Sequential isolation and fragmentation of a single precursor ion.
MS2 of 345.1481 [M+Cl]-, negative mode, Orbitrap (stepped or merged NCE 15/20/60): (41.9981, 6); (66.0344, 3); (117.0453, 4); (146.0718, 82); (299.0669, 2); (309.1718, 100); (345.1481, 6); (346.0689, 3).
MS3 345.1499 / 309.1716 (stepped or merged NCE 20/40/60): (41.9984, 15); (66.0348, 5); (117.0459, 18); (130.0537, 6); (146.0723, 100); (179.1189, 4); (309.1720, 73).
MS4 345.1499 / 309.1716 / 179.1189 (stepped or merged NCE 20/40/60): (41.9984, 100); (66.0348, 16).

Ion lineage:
C18H22ClN4O-, minus ClH gives C18H21N4O-, minus C8H6N2 gives C10H15N2O-
What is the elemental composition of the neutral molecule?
C18H22N4O
Which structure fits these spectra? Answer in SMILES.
CC(C)CC(C(=O)NCc1nc2ccccc2[nH]1)n1cccc1
